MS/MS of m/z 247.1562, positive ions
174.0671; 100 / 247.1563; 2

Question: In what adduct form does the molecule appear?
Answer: [M+H]+
Question: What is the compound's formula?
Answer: C13H18N4O
Question: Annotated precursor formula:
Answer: C13H19N4O+
Question: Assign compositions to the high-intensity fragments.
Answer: 174.0671 C9H8N3O+
Question: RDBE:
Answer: 7
Question: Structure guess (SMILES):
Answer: c1cccn1-c1c(C(=O)NC(C)CC)cnn1C
Question: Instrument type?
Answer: Bruker timsTOF Pro 2
Question: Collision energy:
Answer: 20 eV
Question: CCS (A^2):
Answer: 155.1
